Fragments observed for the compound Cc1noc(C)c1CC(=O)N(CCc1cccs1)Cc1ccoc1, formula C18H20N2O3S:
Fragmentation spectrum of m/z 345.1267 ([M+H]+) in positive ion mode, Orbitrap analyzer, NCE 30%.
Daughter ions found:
m/z 81.0331 [100]; 98.0597 [7]; 110.0596 [24]; 111.0259 [70]; 123.0258 [3]; 138.0546 [11]; 140.0526 [4]; 191.0523 [2]; 235.1077 [17]; 247.1077 [6].
